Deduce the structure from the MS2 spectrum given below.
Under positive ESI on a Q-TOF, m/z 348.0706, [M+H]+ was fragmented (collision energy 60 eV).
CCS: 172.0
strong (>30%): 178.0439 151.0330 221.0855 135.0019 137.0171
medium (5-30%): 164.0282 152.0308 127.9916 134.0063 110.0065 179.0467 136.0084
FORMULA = C13H13N7OS2
GROUPS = aniline nitrogen, urea, piperazine, thiophene, pyrimidine
SMILES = O=C(Nc1cnsn1)N1CCN(c2ncnc3sccc23)CC1
NAME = N-(1,2,5-thiadiazol-3-yl)-4-{thieno[2,3-d]pyrimidin-4-yl}piperazine-1-carboxamide
